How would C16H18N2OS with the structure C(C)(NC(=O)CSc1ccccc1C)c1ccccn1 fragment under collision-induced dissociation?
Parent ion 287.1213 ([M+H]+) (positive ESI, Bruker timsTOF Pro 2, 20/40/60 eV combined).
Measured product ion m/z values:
78.0354	12	C5H4N+
106.0663	100	C7H8N+
123.0924	27	C7H11N2+
137.0427	13	C8H9S+
269.1117	5	C16H17N2S+
287.1220	43	C16H19N2OS+
